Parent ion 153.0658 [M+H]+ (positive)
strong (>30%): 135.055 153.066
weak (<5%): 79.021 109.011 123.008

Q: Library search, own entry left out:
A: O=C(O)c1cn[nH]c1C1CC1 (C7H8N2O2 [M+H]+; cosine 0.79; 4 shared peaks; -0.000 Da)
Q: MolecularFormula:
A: C7H8N2O2
Q: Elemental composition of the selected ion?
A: C7H9N2O2+
Q: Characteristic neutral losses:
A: H2O (water) to 135.055
Q: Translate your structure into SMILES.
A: O=C(O)c1cc2n(n1)CCC2
Q: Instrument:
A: Orbitrap ID-X
Q: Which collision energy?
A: NCE 20%
